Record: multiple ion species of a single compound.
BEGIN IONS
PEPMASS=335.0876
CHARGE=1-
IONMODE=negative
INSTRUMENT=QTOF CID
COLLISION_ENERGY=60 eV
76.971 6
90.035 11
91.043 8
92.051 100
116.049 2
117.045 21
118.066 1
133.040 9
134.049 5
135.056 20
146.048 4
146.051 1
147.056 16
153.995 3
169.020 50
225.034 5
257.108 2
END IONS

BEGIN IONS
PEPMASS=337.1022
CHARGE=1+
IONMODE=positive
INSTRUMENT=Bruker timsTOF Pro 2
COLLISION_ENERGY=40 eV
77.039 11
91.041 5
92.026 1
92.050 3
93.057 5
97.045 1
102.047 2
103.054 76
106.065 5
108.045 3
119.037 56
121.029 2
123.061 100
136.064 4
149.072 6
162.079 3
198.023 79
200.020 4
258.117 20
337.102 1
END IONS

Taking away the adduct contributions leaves 336.0949 from 335.0876 as [M-H]-; 336.0949 from 337.1022 as [M+H]+.
{"formula": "C16H17FN2O3S", "fragments": "from the [M+H]+ precursor, 258.117 C15H15FN2O+; 198.023 C8H8NO3S+; 123.061 C8H8F+; 119.037 C7H5NO+; 103.054 C8H7+", "smiles": "CS(=O)(=O)Nc1ccc(C(=O)NCCc2ccccc2F)cc1", "name": "N-[2-(2-fluorophenyl)ethyl]-4-methanesulfonamidobenzamide"}
